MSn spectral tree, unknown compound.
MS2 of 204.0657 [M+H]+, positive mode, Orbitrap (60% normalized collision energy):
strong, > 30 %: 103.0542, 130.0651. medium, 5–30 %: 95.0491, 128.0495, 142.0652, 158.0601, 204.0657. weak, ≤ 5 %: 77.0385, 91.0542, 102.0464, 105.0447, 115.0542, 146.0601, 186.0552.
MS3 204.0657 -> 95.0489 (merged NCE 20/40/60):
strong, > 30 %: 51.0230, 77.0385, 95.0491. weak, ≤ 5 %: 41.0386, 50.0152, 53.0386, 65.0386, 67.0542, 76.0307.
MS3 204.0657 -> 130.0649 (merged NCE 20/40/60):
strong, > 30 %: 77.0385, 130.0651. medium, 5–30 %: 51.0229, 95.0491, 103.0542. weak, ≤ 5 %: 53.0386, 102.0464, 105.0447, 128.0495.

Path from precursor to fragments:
C11H10NO3+ -(C2H2O3)-> C9H8N+
- Which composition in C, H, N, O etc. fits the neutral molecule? C11H9NO3
- Structural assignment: Cc1cccc2c(=O)c(C(=O)O)c[nH]c12
